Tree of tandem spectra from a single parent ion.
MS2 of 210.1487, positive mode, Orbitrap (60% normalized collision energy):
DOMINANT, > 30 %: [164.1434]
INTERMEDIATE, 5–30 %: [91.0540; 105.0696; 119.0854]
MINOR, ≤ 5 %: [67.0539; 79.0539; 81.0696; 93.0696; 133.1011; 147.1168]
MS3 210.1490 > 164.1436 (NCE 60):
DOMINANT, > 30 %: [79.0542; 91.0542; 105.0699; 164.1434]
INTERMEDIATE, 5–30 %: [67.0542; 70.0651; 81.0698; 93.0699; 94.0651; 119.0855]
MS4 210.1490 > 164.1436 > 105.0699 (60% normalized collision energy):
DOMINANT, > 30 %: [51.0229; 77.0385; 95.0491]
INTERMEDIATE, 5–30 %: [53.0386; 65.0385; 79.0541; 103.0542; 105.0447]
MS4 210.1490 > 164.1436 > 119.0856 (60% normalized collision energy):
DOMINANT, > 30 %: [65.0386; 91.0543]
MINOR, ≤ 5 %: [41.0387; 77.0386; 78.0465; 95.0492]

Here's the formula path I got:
C12H20NO2+ -(CH2O2)-> C11H18N+ -(C3H9N)-> C8H9+
C12H20NO2+ -(CH2O2)-> C11H18N+ -(C2H7N)-> C9H11+
Precursor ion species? [M+H]+. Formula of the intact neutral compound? C12H19NO2. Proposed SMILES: NC(C(=O)O)C12CC3CC(CC(C3)C1)C2.
